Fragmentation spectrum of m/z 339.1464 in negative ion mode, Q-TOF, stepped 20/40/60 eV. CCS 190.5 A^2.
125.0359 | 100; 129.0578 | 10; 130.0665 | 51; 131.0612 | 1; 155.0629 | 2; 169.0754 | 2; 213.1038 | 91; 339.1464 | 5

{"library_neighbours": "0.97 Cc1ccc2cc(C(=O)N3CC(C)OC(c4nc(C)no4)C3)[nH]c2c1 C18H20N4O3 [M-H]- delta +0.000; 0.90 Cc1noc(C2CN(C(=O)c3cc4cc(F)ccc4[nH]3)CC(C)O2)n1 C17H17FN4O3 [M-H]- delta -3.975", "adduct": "[M-H-H2O]-", "neutral_mass": "358.1641", "candidate_formulas": "C18H22N4O4 (+0.4 ppm), C14H29F2N2O2PS (-3.6 ppm), C19H23FN4S (+4.2 ppm), C16H27N2O5P (-4.2 ppm), C14H30O8S (-5.3 ppm); 66 CHNOPSFCl formulas within 10 ppm", "formula": "C18H22N4O4", "precursor_ion": "C18H19N4O3-", "fragments": "213.1038 C13H13N2O-; 125.0359 C5H5N2O2-", "smiles": "Cc1ccn(CC(=O)N2CCOC(C)C2c2nc(C3CC3)no2)c(=O)c1"}
